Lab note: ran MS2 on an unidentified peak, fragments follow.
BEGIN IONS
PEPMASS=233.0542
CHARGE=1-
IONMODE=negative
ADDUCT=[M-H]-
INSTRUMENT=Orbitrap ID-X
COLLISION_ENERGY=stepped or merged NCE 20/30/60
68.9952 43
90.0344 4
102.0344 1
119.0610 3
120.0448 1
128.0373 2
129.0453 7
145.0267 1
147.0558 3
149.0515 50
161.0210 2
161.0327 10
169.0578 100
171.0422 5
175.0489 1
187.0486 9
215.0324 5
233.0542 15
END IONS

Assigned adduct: [M-H]-. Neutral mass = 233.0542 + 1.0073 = 234.0615 Da.
Tolerance 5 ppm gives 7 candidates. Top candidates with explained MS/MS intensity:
C7H6N8O2 +0.4 ppm, 10%
C9H9F3N2O2 -0.6 ppm, 93%
C7H14N4OS2 +2.4 ppm, 45%
C10H13F2O2P -2.8 ppm, 44%
C12H8F2N2O +4.3 ppm, 69%
Only C9H9F3N2O2 explains m/z 68.9952, assigning it to CF3-; C12H8F2N2O does not.
We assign C9H9F3N2O2, which fits the MS/MS peaks best (-0.6 ppm; RDBE = 5).
Interpretation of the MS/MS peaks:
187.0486 C8H6F3N2-, loss of formic acid (or H2O + CO) (CH2O2)
169.0578 C8H7F2N2-, loss of CHFO2
161.0327 C6H4F3N2-, loss of C3H4O2
149.0515 C8H6FN2-, loss of CH2F2O2
129.0453 C8H5N2-, loss of CH3F3O2
90.0344 C6H4N-, loss of C3H4F3NO2
68.9952 CF3-, loss of C8H8N2O2
Likely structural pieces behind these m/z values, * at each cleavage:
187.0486 *Cn1nc(C(F)(F)F)c2c1CCC2
68.9952 *C(F)(F)F
Pretty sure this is O=C(O)Cn1nc(C(F)(F)F)c2c1CCC2 - formula checks out as C9H9F3N2O2.
